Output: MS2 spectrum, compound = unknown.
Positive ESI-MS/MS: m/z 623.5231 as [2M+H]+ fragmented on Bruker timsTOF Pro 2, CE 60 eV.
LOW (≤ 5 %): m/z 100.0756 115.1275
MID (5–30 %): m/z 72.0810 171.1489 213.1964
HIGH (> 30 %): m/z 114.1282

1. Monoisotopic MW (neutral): 311.2573
2. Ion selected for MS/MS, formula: C34H67N6O4+
3. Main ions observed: 213.1964 C12H25N2O+, 171.1489 C9H19N2O+, 114.1282 C7H16N+, 72.0810 C4H10N+
4. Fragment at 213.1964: C12H25N2O+
5. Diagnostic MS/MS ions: 72.0810 = valine immonium
6. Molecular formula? C17H33N3O2
7. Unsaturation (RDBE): 3
8. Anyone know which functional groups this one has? amide, secondary amine, pyrrolidine
9. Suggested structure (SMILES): CNC(CC(C)(C)C)C(=O)NC(C(=O)N1CCCC1)C(C)C
10. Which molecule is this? 4,4-dimethyl-N-[(2S)-3-methyl-1-oxo-1-(pyrrolidin-1-yl)butan-2-yl]-2-(methylamino)pentanamide
